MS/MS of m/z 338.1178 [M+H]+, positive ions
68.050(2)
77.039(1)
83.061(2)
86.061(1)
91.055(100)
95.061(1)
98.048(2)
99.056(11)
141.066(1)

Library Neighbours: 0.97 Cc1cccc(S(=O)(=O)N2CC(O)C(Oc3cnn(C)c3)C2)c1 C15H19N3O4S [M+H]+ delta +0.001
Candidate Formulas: C15H16F5NO2 (+1.2 ppm), C17H21Cl2N3 (-2.2 ppm), C15H19N3O4S (+2.7 ppm), C12H23ClF3NO2S (+4.5 ppm); 69 CHNOPSFCl formulas within 10 ppm
Formula: C15H19N3O4S
Rdbe: 8
Smiles: Cc1ccccc1S(=O)(=O)N1CC(O)C(Oc2cnn(C)c2)C1
Instrument: Bruker timsTOF Pro 2
Collision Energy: 60 eV
Ccs: 174.7
